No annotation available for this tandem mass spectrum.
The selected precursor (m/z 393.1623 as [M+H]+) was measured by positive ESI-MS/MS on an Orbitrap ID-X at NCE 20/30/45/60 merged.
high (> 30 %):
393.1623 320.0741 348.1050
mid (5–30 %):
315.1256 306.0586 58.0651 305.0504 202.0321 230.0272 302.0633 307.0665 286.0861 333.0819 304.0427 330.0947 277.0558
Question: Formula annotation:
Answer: C23H24N2O2S
Question: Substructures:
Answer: phenol, tertiary amine, benzene ring, pyridine, thiophene
Question: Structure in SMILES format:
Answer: Cc1cc(O)c(-c2ccc(C(C)CN(C)C)cc2)c2c1[nH]c(=O)c1sccc12
